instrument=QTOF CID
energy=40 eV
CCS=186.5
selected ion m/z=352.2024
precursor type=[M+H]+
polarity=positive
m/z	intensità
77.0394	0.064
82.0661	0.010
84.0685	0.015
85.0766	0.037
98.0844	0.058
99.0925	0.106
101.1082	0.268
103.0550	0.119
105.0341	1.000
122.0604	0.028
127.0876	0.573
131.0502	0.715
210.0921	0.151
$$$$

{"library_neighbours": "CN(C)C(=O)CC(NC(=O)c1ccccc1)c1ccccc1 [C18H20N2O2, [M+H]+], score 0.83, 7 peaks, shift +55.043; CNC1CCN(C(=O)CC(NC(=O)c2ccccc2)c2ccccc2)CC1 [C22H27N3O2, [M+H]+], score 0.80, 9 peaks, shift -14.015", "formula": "C21H25N3O2", "fragments": "210.0921 C14H12NO+, 131.0502 C9H7O+, 127.0876 C6H11N2O+, 105.0341 C7H5O+, 103.0550 C8H7+, 101.1082 C5H13N2+, 99.0925 C5H11N2+, 77.0394 C6H5+", "diagnostic_ions": "105.0341 = benzoyl; 77.0394 = phenyl", "smiles": "CN1CCN(C(=O)CC(NC(=O)c2ccccc2)c2ccccc2)CC1"}
